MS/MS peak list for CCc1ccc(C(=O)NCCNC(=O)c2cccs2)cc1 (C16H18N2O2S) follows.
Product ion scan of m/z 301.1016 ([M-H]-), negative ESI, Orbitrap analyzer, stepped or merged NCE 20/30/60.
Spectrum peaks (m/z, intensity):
{41.9980, 1000} [CNO-] / {82.9956, 692} [C4H3S-] / {301.1005, 439} [C16H17N2O2S-] / {217.0974, 134} [C12H13N2O2-] / {148.0398, 85}
